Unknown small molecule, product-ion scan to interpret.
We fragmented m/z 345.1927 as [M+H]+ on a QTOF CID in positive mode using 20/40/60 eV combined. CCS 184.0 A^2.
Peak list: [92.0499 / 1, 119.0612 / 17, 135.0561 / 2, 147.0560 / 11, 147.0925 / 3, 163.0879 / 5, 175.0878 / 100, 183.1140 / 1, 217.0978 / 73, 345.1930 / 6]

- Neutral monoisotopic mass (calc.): 344.1848
- Ion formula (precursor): C18H25N4O3+
- Identify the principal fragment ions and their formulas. 217.0978 C12H13N2O2+; 175.0878 C10H11N2O+; 163.0879 C9H11N2O+; 147.0925 C9H11N2+; 147.0560 C8H7N2O+; 119.0612 C7H7N2+
- Identify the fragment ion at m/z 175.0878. C10H11N2O+
- Lost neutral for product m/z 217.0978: C6H12N2O
- Elemental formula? C18H24N4O3
- double_bond_equivalents: 9
- Annotated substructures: amide; lactam; benzene ring; piperazine; imidazole
- Putative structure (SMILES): CCn1c(=O)n(CCC(=O)N2CCNC(=O)C2(C)C)c2ccccc21
